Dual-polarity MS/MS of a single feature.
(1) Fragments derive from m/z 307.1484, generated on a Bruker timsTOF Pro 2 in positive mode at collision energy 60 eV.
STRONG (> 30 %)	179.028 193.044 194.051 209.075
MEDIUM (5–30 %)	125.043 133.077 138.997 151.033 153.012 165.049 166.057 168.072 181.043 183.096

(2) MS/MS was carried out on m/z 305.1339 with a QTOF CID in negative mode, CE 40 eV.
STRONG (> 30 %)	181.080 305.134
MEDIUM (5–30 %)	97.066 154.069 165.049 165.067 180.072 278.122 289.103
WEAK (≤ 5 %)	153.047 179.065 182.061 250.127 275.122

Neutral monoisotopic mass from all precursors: 306.1411 from 307.1484 as [M+H]+; 306.1412 from 305.1339 as [M-H]-.
Formula: C16H22N2O2S
Fragments: from the [M-H]- precursor, 289.103 C15H17N2O2S-; 278.122 C15H20NO2S-; 181.080 C9H13N2S-; 180.072 C9H12N2S-; 154.069 C8H12NS-
Smiles: C=CC1OCCC1C(=O)Nc1nc2c(s1)CCCC2(C)C
